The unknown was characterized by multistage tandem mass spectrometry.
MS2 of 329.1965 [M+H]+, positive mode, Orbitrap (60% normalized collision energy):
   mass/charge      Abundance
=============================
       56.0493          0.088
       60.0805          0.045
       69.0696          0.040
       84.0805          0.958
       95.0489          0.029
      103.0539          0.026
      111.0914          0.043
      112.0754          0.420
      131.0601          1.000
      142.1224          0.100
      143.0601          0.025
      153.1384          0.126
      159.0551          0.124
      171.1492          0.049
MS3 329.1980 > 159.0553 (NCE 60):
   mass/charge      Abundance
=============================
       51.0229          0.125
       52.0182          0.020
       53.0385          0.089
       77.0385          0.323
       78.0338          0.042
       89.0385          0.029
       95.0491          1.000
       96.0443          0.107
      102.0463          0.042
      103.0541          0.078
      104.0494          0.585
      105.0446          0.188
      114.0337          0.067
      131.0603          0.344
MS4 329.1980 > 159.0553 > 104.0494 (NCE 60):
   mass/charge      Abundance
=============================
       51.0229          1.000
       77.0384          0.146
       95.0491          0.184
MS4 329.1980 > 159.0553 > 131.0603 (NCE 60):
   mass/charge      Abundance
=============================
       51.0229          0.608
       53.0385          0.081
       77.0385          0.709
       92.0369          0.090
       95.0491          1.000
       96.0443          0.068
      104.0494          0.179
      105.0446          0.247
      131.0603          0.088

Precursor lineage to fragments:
C18H25N4O2+ -(C9H18N2O)-> C9H7N2O+ -(C2HNO)-> C7H6N+
C18H25N4O2+ -(C9H18N2O)-> C9H7N2O+ -(CO)-> C8H7N2+
1. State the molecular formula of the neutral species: C18H24N4O2
2. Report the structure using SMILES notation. CCCNC(=O)C1CCCN(C(=O)Cc2ccc3cn[nH]c3c2)C1
